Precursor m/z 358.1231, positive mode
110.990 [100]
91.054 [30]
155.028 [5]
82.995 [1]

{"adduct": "[M+H]+", "candidate_formulas": "C11H25ClN5O2PS (+0.9 ppm), C15H26ClF2NS2 (-1.4 ppm), C12H18F3N3O6 (+3.0 ppm), C18H19N3O3S (+3.1 ppm), C15H23N3O3S2 (-6.3 ppm); 86 CHNOPSFCl formulas within 10 ppm", "formula": "C18H19N3O3S", "diagnostic_ions": "91.054 = benzyl/tropylium", "smiles": "CCCC(NC(=O)Cn1nc(-c2cccs2)oc1=O)c1ccccc1", "instrument": "Bruker timsTOF Pro 2", "collision_energy": "40 eV", "ccs": "189.2"}
